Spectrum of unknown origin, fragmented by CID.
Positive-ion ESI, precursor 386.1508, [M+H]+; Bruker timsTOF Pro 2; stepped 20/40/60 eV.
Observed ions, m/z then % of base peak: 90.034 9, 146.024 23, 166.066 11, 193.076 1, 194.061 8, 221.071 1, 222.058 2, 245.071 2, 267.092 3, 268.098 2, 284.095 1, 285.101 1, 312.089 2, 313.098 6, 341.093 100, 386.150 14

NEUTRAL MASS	385.1426
PRECURSOR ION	C23H20N3O3+
FRAGMENTS	341.093 C21H13N2O3+; 313.098 C20H13N2O2+; 194.061 C13H8NO+; 166.066 C12H8N+; 146.024 C8H4NO2+; 90.034 C6H4N+
NEUTRAL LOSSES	C2H7N (dimethylamine or ethylamine) to 341.093
FORMULA	C23H19N3O3
RDBE	16
GROUPS	amide; benzene ring; pyridine; furan
SMILES	CN(C)C(=O)c1ccccc1NC(=O)c1cc(-c2ccco2)nc2ccccc12
